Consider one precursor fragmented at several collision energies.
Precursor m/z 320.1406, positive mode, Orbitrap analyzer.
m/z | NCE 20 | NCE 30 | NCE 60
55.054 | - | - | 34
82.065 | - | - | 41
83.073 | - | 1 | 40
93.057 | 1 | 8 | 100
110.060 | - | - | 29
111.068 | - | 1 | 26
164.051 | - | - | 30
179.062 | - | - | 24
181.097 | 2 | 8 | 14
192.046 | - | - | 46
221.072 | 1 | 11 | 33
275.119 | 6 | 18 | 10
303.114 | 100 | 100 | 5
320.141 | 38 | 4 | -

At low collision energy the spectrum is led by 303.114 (C16H16FN2O3+); at high energy, 93.057 (C6H7N+) takes over.
1. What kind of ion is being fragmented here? [M+H]+
2. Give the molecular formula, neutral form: C16H18FN3O3
3. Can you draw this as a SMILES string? NC(=O)C1CCN(C2CC(=O)N(c3cccc(F)c3)C2=O)CC1
